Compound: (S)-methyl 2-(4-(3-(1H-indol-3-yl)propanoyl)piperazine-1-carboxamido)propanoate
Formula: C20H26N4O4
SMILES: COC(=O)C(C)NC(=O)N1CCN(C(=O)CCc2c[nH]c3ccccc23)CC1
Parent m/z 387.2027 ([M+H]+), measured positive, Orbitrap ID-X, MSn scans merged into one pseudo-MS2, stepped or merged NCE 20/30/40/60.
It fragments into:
0-5%: 44.0494 [C2H6N+]	55.0176 [C3H3O+]	113.0707 [C5H9N2O+]	170.0599 [C11H8NO+]	355.1763 [C19H23N4O3+]. 5-30%: 77.0385 [C6H5+]	95.0491 [C6H7O+]	103.0541	154.0651 [C11H8N+]	172.0758 [C11H10NO+]	183.0679 [C12H9NO+]	198.0914 [C13H12NO+]	216.1343 [C9H18N3O3+]	242.1290 [C14H16N3O+]	284.1395 [C16H18N3O2+]	387.2025 [C20H27N4O4+]. 30-100%: 87.0915 [C4H11N2+]	130.0650 [C9H8N+]	158.0600	258.1600 [C15H20N3O+].
